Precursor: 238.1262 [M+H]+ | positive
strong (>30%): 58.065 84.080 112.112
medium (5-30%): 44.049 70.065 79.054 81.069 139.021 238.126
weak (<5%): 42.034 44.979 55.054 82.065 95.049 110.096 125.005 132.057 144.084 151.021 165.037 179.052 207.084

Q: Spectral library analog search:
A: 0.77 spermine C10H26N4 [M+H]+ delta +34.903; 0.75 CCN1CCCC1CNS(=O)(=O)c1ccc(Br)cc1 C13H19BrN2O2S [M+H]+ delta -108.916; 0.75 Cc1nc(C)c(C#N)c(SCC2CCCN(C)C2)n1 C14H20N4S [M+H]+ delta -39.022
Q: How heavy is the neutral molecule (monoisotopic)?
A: 237.1187
Q: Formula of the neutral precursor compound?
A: C13H19NOS
Q: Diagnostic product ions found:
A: 70.065 = pyrrolinium (proline/pyrrolidine immonium)
Q: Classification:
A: Thioethers / Aryl thioethers
Q: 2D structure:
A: CN1CCCC1CCSc1ccc(O)cc1
Q: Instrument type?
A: Orbitrap ID-X
Q: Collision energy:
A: 45% (normalized)
